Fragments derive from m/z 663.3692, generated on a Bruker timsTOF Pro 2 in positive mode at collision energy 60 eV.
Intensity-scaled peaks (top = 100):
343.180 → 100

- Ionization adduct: [2M+Na]+
- Anyone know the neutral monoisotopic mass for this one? 320.1900
- From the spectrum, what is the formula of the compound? C18H25FN2O2
- Which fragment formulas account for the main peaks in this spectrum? 343.180 C18H25FN2NaO2+
